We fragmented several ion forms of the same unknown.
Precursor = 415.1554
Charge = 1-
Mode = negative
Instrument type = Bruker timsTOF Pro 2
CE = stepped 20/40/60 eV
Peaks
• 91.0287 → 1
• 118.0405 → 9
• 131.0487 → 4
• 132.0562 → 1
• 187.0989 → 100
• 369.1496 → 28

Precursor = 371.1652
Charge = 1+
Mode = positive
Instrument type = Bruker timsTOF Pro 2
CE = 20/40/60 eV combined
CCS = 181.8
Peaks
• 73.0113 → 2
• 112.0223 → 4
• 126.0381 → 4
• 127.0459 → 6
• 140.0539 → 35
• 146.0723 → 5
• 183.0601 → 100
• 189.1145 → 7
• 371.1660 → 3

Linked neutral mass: 370.1572 from 415.1554 as [M+HCOO]-, 370.1579 from 371.1652 as [M+H]+
formula	C18H22N6OS
fragments	from the [M+HCOO]- precursor, 369.1496 C18H21N6OS-; 187.0989 C10H11N4-; 118.0405 C6H4N3-
smiles	Cc1cnc(C(C)CNC(=O)N2CCN(c3ccc(C#N)cn3)CC2)s1
